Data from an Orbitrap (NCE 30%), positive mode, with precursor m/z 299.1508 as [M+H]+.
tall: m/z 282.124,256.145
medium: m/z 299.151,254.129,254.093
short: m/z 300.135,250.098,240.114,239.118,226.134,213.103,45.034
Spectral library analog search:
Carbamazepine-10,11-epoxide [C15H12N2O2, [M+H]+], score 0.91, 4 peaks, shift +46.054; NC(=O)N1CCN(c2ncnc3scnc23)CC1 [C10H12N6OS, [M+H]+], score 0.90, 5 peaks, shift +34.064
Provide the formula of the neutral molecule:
C16H18N4O2
Assign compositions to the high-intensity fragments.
282.124 C16H16N3O2+; 256.145 C15H18N3O+; 254.129 C15H16N3O+; 254.093 C14H12N3O2+; 240.114 C14H14N3O+
Parent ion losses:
H3N (ammonia) to 282.124, CHNO (isocyanic acid) to 256.145, CH3NO (formamide (or NH3 + CO)) to 254.129
Give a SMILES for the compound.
COCc1cncc(-c2cnc3c(c2)CCCN3C(N)=O)c1
